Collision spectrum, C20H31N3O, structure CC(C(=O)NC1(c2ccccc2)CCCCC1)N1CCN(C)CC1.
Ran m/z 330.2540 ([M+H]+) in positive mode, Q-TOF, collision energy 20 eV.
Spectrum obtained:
peak_list = {81.0706: 0.021, 91.0545: 0.069, 127.1234: 0.262, 159.1172: 0.476, 172.1450: 1.000, 330.2548: 0.748}
